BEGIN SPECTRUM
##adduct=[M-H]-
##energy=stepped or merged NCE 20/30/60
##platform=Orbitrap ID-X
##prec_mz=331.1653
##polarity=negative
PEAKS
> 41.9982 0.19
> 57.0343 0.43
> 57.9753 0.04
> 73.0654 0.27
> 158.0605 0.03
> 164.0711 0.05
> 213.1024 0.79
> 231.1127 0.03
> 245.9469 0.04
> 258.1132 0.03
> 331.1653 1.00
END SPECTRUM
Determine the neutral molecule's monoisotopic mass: 332.1736. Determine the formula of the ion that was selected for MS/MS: C18H23N2O4-. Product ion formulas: 213.1024 C13H13N2O-; 73.0654 C4H9O-; 57.0343 C3H5O-. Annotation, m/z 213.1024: C13H13N2O-. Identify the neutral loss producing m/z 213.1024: C5H10O3. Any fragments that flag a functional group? 41.9982 = cyanate. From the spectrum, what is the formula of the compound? C18H24N2O4. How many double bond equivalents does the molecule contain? 8. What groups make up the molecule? carboxylic acid; tertiary amine; carbamate; benzene ring; piperazine; pyrrolidine. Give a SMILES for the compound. CC(C)(C)OC(=O)N1CC2CC1C(C(=O)O)N2Cc1ccccc1.
